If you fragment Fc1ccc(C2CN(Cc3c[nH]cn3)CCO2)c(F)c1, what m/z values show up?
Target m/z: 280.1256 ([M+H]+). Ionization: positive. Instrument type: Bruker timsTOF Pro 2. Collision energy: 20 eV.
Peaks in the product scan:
81.045 268
200.089 999
207.073 35
280.126 642
Collision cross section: 161.1
